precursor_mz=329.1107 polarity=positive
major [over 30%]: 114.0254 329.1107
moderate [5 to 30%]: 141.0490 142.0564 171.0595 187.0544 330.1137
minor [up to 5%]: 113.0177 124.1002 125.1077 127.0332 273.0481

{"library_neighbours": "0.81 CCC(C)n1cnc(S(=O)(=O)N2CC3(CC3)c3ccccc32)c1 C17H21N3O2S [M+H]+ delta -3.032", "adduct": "[M+H]+", "formula": "C13H20N4O2S2", "fragments": "187.0544 C7H11N2O2S+; 171.0595 C7H11N2OS+; 142.0564 C6H10N2S+; 141.0490 C6H9N2S+; 127.0332 C5H7N2S+; 114.0254 C4H6N2S+; 113.0177 C4H5N2S+", "groups": "sulfonamide; imidazole; thiazole", "name": "1-(2-methylpropyl)-N-(4-propyl-1,3-thiazol-2-yl)-1H-imidazole-4-sulfonamide", "smiles": "c1sc(NS(=O)(=O)c2cn(CC(C)C)cn2)nc1CCC", "instrument": "Bruker timsTOF Pro 2", "collision_energy": "20/40/60 eV combined", "ccs": "177.4"}
